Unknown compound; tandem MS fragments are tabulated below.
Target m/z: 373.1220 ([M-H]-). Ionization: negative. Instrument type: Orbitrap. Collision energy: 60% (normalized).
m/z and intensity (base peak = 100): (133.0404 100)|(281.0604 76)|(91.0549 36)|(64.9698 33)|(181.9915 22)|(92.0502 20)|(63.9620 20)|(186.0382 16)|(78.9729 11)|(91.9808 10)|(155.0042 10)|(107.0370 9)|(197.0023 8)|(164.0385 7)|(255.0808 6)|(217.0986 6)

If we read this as [M-H]-, the neutral should be 373.1220 + 1.0073 = 374.1293 Da.
Note: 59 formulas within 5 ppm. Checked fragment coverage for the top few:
C14H23ClN6O2S +0.3 ppm, 79%
C13H23N6O3PS +0.7 ppm, 81%
C19H22N2O4S -2.0 ppm, 100%
C12H19FN8O3S +2.1 ppm, 81%
With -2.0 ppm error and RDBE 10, C19H22N2O4S fits the fragments better than the alternatives.
With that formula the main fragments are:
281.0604 C12H13N2O4S-, loss of toluene (C7H8)
181.9915 C7H4NO3S-, loss of C12H17NO
155.0042 C6H5NO2S-, loss of C13H16NO2
92.0502 C6H6N-, loss of C13H15NO4S
91.9808 CH2NO2S-, loss of C18H19NO2
91.0549 C7H7-, loss of C12H14N2O4S
78.9729 HNO2S-, loss of C19H20NO2
64.9698 HO2S-, loss of C19H20N2O2
63.9620 O2S-, loss of C19H21N2O2
It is 2-phenyl-N-(4-{[(tetrahydro-2-furanylmethyl)amino]sulfonyl}phenyl)acetamide, C19H22N2O4S; SMILES string O=C(Cc1ccccc1)Nc1ccc(S(=O)(=O)NCC2CCCO2)cc1.
